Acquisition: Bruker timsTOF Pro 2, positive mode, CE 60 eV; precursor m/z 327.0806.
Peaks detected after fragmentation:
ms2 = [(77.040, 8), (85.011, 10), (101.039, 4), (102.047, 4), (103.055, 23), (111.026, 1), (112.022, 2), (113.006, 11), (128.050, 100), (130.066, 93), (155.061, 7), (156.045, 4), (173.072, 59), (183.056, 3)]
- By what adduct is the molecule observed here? [M+H]+
- Predicted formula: C17H14N2O3S
- Can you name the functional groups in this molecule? carboxylic acid, amide, benzene ring, pyridine, thiophene
- Tentative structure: O=C(NC(CC(=O)O)c1cccs1)c1cncc2ccccc12
